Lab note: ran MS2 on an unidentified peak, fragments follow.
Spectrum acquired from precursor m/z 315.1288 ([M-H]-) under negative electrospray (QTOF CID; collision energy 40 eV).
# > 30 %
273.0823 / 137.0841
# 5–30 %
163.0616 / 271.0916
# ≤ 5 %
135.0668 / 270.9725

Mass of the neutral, [M-H]- basis: 315.1288 + 1.0073 = 316.1361 Da
43 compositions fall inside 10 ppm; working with C16H20N4OS (+0.9 ppm; RDBE 9).
Fragment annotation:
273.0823 C13H13N4OS-, loss of propene (C3H6)
163.0616 C7H7N4O-, loss of C9H12S
137.0841 C6H9N4-, loss of C10H10OS
135.0668 C6H7N4-, loss of C10H12OS
Fragment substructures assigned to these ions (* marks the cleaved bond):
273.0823 *Sc1ccccc1C(=O)Nc1nnc2n1CCCC2
163.0616 *C(=O)Nc1nnc2n1CCCC2
137.0841 *Nc1nnc2n1CCCC2
135.0668 *Nc1nnc2n1CCCC2
Correct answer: CC(C)Sc1ccccc1C(=O)Nc1nnc2n1CCCC2 with formula C16H20N4OS
